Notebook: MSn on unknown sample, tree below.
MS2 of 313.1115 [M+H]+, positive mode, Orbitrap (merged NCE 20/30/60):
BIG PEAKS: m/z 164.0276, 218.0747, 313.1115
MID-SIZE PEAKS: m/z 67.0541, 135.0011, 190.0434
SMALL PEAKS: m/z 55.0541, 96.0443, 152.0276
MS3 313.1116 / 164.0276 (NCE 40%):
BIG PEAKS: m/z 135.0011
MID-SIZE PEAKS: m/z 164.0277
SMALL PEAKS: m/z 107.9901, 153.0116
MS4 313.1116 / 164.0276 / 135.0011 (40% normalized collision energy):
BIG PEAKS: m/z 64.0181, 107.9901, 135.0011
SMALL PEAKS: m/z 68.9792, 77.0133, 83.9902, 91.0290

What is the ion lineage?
C16H17N4OS+, minus C9H11NO gives C7H6N3S+, minus CH3N gives C6H3N2S+
{"formula": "C16H16N4OS", "smiles": "C1(COc2ccccn2)CCN(c2ncnc3sccc23)C1", "name": "2-[(1-{thieno[2,3-d]pyrimidin-4-yl}pyrrolidin-3-yl)methoxy]pyridine"}
